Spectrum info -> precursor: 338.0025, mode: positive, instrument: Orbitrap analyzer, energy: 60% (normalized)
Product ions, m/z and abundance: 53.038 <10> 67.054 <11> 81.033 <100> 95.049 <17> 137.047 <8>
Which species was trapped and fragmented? [M+H]+. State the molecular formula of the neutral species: C14H12BrNO4. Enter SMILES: O=C(CCc1ccco1)Nc1cc(Br)cc(C(=O)O)c1.
